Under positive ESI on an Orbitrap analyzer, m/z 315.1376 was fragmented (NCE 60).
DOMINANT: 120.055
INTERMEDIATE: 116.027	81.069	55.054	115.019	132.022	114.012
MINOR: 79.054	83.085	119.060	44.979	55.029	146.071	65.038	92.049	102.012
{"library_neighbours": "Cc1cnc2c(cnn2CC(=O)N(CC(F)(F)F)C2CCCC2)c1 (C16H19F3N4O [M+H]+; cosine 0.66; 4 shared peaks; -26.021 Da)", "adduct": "[M+H]+", "candidate_formulas": "C14H20ClFN4O (-2.0 ppm), C15H18N6S (-3.3 ppm), C9H17F3N6O3 (-3.5 ppm), C17H21F3S (-4.1 ppm), C12H27O5PS (-4.3 ppm); 25 CHNOPSFCl formulas within 5 ppm", "formula": "C15H18N6S", "fragments": "120.055 C6H6N3+, 116.027 C3H6N3S+, 115.019 C3H5N3S+, 114.012 C3H4N3S+, 83.085 C6H11+, 81.069 C6H9+, 55.054 C4H7+", "groups": "benzene ring", "smiles": "S=c1[nH]nc(Cn2nnc3ccccc32)n1C1CCCCC1"}
